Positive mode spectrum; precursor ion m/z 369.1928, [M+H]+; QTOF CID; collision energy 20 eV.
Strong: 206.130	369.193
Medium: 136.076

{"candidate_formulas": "C20H24N4O3 (+1.9 ppm), C17H31ClF2N2S (-2.5 ppm), C16H32O7S (-3.7 ppm); 60 CHNOPSFCl formulas within 10 ppm", "formula": "C20H24N4O3", "name": "3-{3-ethyl-4-oxo-3H,4H,5H,6H,7H,8H-pyrido[3,4-d]pyrimidin-7-yl}-1-(2-methoxyphenyl)pyrrolidin-2-one", "smiles": "n1cn(CC)c(=O)c2c1CN(C1CCN(c3ccccc3OC)C1=O)CC2"}
